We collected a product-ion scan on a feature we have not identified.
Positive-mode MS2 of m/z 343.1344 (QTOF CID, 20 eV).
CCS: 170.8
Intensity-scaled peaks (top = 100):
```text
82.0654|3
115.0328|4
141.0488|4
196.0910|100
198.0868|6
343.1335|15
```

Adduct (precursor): [M+H]+. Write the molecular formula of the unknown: C16H18N6OS. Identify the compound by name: 1-(4-methyl-1,3-thiazol-2-yl)-4-{[3-(pyridin-2-yl)-1,2,4-oxadiazol-5-yl]methyl}piperazine. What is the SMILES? Cc1csc(N2CCN(Cc3nc(-c4ccccn4)no3)CC2)n1.
